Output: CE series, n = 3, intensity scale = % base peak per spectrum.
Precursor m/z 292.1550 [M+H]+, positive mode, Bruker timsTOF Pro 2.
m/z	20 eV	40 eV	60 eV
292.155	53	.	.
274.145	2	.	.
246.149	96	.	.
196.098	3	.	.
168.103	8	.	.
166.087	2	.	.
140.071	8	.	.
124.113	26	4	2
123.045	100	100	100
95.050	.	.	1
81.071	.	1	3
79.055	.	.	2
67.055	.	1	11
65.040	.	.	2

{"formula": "C16H21NO4", "name": "1-(4,5-dimethylfuran-2-carbonyl)-octahydro-1H-indole-2-carboxylic acid", "smiles": "Cc1cc(C(=O)N2C(C(=O)O)CC3CCCCC32)oc1C"}
